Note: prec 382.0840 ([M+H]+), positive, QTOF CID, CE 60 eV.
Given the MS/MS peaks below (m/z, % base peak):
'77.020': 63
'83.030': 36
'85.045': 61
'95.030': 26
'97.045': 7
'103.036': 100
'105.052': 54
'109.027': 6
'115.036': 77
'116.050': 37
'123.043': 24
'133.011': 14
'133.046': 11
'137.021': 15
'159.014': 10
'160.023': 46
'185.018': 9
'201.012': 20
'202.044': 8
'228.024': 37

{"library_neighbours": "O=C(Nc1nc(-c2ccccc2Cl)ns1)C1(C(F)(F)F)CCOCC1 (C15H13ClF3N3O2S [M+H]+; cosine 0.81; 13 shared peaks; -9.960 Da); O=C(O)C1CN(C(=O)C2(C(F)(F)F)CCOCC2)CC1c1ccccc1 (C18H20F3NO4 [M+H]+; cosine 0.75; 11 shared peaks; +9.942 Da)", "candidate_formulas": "C17H14F3N3O2S (+2.2 ppm), C14H18ClF6NS (+3.8 ppm), C13H21Cl2N5O2S (-6.8 ppm), C11H13F2N5O8 (+9.2 ppm); 159 CHNOPSFCl formulas within 10 ppm", "formula": "C17H14F3N3O2S", "smiles": "N#Cc1ccc(-c2csc(NC(=O)C3(C(F)(F)F)CCOCC3)n2)cc1", "name": "N-[4-(4-cyanophenyl)-1,3-thiazol-2-yl]-4-(trifluoromethyl)oxane-4-carboxamide"}
